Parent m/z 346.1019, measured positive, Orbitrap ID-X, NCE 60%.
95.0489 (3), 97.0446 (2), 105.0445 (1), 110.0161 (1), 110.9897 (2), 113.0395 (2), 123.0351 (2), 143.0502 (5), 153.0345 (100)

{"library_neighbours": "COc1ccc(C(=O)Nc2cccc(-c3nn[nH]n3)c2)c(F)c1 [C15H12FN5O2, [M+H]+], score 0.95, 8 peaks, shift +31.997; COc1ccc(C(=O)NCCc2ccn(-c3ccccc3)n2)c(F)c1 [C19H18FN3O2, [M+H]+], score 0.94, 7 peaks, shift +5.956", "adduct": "[M+H]+", "formula": "C17H16FN3O2S", "rdbe": "11", "smiles": "COc1ccc(C(=O)NCC(c2cccs2)n2cccn2)cc1F"}
